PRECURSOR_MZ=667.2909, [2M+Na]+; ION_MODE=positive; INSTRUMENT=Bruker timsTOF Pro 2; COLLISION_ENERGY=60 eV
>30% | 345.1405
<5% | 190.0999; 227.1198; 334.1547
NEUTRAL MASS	322.1504
FORMULA	C14H21F3N2O3
SMILES	COC1(C(=O)N2CC(C(N)=O)C(C(F)(F)F)C2)CCCCC1
NAME	(3S,4S)-1-(1-methoxycyclohexanecarbonyl)-4-(trifluoromethyl)pyrrolidine-3-carboxamide
